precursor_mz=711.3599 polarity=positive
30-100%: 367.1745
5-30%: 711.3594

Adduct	[2M+Na]+
Formula	C18H24N4O3
Instrument	Bruker timsTOF Pro 2
Collision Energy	20 eV
Ccs	262.8
